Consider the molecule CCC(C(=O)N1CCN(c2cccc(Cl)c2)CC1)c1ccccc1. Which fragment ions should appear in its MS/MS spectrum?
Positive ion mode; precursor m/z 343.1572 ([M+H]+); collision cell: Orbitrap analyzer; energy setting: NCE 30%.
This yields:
+++ over 30% | 119.0852 197.0839 91.0538
